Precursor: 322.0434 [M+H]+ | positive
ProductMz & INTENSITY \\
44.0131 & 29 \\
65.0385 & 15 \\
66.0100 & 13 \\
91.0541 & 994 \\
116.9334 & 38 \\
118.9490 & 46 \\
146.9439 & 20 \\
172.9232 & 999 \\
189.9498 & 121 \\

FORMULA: C15H16BrNO2
SMILES: CC(CCc1ccccc1)NC(=O)c1ccc(Br)o1
INSTRUMENT: Orbitrap ID-X
COLLISION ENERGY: NCE 60
